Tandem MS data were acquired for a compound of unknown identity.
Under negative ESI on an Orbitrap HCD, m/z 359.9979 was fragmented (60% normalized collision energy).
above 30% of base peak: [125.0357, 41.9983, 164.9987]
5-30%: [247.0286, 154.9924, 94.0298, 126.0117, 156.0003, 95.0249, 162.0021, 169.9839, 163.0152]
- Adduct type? [M+Cl]-
- Molecular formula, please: C13H12ClN3O3S
- Putative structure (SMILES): O=C(CSCc1cc(=O)[nH]c(=O)[nH]1)Nc1ccc(Cl)cc1
